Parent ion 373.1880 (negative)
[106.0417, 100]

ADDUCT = [M+HCOO]-
CANDIDATE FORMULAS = C14H29FO7 (+0.2 ppm), C18H24N4O2 (-0.4 ppm), C13H24F4N4O (+3.6 ppm); 29 CHNOPSFCl formulas within 10 ppm
FORMULA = C18H24N4O2
FRAGMENTS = 106.0417 C5H4N3-
SMILES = Cn1nnc2c1CC(NC(=O)Cc1cccc(OCCC)c1)CC2
INSTRUMENT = Bruker timsTOF Pro 2
COLLISION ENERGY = 60 eV
CCS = 188.6
